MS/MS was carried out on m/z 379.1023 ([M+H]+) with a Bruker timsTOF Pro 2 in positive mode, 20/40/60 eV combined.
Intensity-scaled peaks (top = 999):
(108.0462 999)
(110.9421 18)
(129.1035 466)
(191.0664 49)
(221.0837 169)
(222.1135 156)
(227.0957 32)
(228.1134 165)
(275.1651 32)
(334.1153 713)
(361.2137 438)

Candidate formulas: C9H15ClF4N8O2 (+2.0 ppm), C17H13F3N4O3 (+2.8 ppm), C10H21Cl2FN6O4 (-9.3 ppm); 158 CHNOPSFCl formulas within 10 ppm. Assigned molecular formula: C17H13F3N4O3. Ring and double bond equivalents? 12. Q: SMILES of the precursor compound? NC(=O)c1ccc(CNC(=O)c2cccc(-n3ccc(C(F)(F)F)n3)c2)o1.
